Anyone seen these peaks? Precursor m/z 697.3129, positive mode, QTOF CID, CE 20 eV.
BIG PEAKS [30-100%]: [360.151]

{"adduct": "[2M+Na]+", "neutral_mass": "337.1613", "formula": "C14H22F3N3O3"}
